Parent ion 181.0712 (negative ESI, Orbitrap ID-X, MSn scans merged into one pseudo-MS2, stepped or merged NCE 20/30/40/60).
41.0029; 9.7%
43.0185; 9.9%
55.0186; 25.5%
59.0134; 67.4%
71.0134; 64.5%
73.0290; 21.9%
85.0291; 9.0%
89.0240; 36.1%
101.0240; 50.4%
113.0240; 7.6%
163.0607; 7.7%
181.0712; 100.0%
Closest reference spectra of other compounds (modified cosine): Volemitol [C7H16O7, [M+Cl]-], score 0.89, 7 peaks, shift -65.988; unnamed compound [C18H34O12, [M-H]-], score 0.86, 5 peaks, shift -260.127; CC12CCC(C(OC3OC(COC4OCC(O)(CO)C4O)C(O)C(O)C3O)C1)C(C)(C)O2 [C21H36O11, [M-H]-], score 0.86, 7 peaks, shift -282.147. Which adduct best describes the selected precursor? [M-H]-. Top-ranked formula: C6H14O6. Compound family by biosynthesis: Carbohydrates > Saccharides. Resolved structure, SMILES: C(O)(CO)C(O)C(O)C(O)CO.
